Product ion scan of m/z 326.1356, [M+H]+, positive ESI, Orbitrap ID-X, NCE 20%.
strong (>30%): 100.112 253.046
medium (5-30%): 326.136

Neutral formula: C15H23N3OS2
Major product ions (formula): 253.046 C11H13N2OS2+; 100.112 C6H14N+
2D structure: Cc1c(C)sc2nc(SC)nc(OCCN(CC)CC)c12
